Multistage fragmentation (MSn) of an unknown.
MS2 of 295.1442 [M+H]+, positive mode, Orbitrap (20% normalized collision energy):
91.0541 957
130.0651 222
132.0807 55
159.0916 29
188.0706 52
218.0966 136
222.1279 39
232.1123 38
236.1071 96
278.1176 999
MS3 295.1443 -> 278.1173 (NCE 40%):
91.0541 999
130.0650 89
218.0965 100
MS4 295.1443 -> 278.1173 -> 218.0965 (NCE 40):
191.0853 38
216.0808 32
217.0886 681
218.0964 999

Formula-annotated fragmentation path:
C18H19N2O2+ -(H3N)-> C18H16NO2+ -(C2H4O2)-> C16H12N+
- Neutral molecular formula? C18H18N2O2
- Best-matching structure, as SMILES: NC(Cc1c[nH]c2ccccc12)C(=O)OCc1ccccc1
- What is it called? L-Tryptophan benzyl ester
